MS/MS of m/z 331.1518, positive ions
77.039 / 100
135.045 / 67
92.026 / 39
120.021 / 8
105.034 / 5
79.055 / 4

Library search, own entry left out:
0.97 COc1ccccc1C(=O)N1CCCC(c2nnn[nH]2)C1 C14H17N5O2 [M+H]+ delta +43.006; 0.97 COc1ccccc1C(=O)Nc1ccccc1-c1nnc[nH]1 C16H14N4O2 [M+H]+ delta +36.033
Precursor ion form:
[M+H]+
Neutral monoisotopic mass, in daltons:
330.1440
Candidate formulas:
C23H22S (+0.9 ppm), C15H18N6O3 (+1.5 ppm), C14H28ClFO3S (+4.1 ppm), C13H28FO4PS (+4.6 ppm); 54 CHNOPSFCl formulas within 10 ppm
Formula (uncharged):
C15H18N6O3
What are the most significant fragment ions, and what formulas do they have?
135.045 C8H7O2+; 105.034 C7H5O+; 77.039 C6H5+
Anything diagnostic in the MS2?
135.045 = methylenedioxybenzyl or methoxybenzoyl, 105.034 = benzoyl, 77.039 = phenyl
SMILES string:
COc1ccccc1C(=O)N1CCN(C(=O)Cn2cnnn2)CC1
Instrument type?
Bruker timsTOF Pro 2
Energy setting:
60 eV
CCS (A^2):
168.7
